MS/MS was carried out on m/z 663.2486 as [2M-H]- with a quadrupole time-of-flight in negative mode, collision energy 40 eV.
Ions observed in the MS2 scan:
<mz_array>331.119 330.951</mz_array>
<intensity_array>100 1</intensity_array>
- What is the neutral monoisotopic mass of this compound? 332.1273
- What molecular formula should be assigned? C19H16N4O2
